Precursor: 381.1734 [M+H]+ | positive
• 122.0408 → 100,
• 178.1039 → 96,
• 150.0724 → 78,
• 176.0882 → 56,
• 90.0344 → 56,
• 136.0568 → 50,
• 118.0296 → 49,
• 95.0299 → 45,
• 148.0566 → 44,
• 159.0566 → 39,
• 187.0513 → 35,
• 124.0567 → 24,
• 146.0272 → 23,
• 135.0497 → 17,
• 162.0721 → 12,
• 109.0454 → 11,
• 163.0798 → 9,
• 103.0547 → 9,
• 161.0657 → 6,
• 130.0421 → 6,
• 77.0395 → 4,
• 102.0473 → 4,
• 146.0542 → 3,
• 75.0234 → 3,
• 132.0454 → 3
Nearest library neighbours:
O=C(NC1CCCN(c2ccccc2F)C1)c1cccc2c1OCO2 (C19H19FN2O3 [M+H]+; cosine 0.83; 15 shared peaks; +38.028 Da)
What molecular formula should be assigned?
C21H21FN4O2
Deduced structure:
Cc1nnc(-c2cccc(C(=O)NC3CCCN(c4cccc(F)c4)C3)c2)o1
Instrument:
Bruker timsTOF Pro 2
Energy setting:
60 eV
CCS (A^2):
199.6
